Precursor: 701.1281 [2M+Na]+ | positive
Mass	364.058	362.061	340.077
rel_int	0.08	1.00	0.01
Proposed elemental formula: C14H12ClF2N5O. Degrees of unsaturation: 10. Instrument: Bruker timsTOF Pro 2. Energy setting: 20/40/60 eV combined. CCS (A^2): 252.9.
